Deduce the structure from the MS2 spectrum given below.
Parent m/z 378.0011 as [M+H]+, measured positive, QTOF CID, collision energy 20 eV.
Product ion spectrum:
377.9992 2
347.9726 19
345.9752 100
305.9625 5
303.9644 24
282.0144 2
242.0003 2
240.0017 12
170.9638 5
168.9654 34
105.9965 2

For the [M+H]+ case the neutral comes to 378.0011 - 1.0073 = 376.9938 Da.
Elemental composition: C13H16BrNO5S, +1.5 ppm, RDBE 6.
Main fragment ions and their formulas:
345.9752 C12H13BrNO4S+, loss of methanol (CH4O)
303.9644 C10H11BrNO3S+, loss of C3H6O2 (methyl acetate or propionic acid)
168.9654 C7H6Br+, loss of C6H11NO5S
Confirmed: COC(=O)CCNC(=O)CS(=O)(=O)Cc1cccc(Br)c1 (C13H16BrNO5S).
